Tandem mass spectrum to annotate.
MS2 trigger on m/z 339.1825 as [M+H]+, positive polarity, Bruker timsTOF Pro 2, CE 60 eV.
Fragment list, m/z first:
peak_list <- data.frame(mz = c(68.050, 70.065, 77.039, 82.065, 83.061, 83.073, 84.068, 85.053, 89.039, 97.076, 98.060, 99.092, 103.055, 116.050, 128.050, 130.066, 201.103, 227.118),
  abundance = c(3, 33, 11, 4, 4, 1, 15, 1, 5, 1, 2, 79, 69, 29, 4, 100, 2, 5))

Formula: C19H22N4O2
Smiles: Cc1cc(CN2CCN(C(=O)CCc3ccc(C#N)cc3)CC2)no1
